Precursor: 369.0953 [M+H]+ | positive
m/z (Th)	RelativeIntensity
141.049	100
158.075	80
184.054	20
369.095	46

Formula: C16H18ClFN4OS
Smiles: CN(C)c1nc(CNC(=O)NC2CC2c2ccc(Cl)c(F)c2)cs1
Instrument: Bruker timsTOF Pro 2
Collision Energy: 20 eV
Ccs: 189.2
